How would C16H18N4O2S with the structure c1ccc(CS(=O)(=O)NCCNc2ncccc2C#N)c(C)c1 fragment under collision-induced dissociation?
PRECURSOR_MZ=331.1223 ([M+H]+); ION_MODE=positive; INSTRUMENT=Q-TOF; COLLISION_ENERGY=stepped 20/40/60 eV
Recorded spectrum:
105.071 (100, C8H9+), 146.072 (8, C8H8N3+), 77.040 (8, C6H5+), 267.161 (6), 79.056 (6, C6H7+), 103.055 (6, C8H7+), 331.123 (3, C16H19N4O2S+)
Ion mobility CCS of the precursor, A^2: 175.9
